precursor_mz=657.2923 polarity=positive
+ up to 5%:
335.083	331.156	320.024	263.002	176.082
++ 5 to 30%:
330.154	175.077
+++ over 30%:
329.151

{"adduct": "[2M+H]+", "formula": "C18H20N2O4", "fragments": "329.151 C18H21N2O4+, 175.077 C11H11O2+", "groups": "amide, imide, benzene ring", "smiles": "O=C1CC(N(C(=O)c2cccc(C3CCOC3)c2)C2CC2)C(=O)N1", "name": "N-cyclopropyl-N-(2,5-dioxopyrrolidin-3-yl)-3-(oxolan-3-yl)benzamide", "instrument": "Bruker timsTOF Pro 2", "collision_energy": "20 eV", "ccs": "235.1"}
